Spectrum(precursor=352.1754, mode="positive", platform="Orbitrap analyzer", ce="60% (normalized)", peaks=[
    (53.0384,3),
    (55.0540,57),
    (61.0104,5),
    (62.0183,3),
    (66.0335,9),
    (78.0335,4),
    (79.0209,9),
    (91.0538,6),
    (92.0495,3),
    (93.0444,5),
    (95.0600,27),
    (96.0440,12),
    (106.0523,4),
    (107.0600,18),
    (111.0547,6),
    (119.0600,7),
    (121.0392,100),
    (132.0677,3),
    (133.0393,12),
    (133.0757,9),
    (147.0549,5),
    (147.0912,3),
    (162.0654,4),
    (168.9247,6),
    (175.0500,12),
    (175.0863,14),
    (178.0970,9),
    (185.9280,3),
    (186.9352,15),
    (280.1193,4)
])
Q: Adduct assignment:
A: [M+H]+
Q: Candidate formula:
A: C19H21N5O2
Q: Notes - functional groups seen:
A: amide; pyridine; furan; pyrazole
Q: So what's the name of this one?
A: 6-[(cyclopropylmethyl)amino]-N-[4-methyl-3-(5-methylfuran-2-yl)-1H-pyrazol-5-yl]pyridine-3-carboxamide
Q: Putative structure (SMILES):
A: c1cc(NCC2CC2)ncc1C(=O)Nc1n[nH]c(-c2ccc(C)o2)c1C
